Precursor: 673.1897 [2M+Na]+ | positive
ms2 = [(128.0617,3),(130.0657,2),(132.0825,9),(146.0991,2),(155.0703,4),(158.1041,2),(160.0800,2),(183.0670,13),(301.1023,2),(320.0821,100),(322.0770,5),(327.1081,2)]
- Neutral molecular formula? C16H15N5OS
- Proposed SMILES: O=C(Cn1nnc(-c2cccs2)n1)N1CCc2ccccc2C1
- MS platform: Bruker timsTOF Pro 2
- Collision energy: 60 eV
- CCS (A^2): 248.4
